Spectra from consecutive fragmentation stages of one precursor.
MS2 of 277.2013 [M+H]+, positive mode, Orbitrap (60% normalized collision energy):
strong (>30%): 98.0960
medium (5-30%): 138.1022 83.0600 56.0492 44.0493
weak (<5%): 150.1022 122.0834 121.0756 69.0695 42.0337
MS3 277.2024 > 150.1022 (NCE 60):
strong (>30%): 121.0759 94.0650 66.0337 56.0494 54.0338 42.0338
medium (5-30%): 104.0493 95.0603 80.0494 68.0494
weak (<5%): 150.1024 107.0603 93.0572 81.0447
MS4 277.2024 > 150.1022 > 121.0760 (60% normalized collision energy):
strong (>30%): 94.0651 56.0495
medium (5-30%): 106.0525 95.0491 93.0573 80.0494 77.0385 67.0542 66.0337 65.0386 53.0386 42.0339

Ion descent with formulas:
C15H25N4O+ -(C7H13NO)-> C8H12N3+ -(CH3N)-> C7H9N2+
formula: C15H24N4O
name: 1-(4-{[(2-ethyl-6-methylpyrimidin-4-yl)amino]methyl}piperidin-1-yl)ethan-1-one
smiles: C1CN(C(C)=O)CCC1CNc1cc(C)nc(CC)n1
